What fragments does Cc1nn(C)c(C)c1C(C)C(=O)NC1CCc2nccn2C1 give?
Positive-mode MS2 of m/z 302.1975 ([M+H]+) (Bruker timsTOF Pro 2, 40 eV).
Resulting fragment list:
**strong (>30%)** 137.108
**medium (5-30%)** 121.077, 139.087, 302.198
**weak (<5%)** 95.061, 119.061
Ion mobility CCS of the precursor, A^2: 174.9
